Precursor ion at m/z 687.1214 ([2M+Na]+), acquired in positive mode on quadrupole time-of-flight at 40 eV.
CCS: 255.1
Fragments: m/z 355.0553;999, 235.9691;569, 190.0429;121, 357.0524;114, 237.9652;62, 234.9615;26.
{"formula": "C16H16N2O2S2", "smiles": "Cc1ccc(C)c(CS(=O)Cc2noc(-c3ccsc3)n2)c1", "name": "3-{[(2,5-dimethylphenyl)methanesulfinyl]methyl}-5-(thiophen-3-yl)-1,2,4-oxadiazole"}
